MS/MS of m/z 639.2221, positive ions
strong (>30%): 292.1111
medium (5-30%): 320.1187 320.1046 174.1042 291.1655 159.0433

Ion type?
[2M+H]+
Formula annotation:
C17H13N5O2
Assign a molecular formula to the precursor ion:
C34H27N10O4+
Enter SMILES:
Cc1ccc2oc(C(=O)Nc3cccc(-c4nnn[nH]4)c3)cc2c1
MS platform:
Bruker timsTOF Pro 2
Collision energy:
40 eV
